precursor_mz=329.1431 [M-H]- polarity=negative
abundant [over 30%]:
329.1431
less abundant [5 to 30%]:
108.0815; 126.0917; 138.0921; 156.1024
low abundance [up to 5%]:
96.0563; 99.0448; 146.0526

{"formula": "C14H20F2N4O3", "precursor_ion": "C14H19F2N4O3-", "smiles": "Cn1ncc(NC(=O)N2CCOC(C3CCCO3)C2)c1C(F)F", "instrument": "Orbitrap ID-X", "collision_energy": "20% (normalized)"}
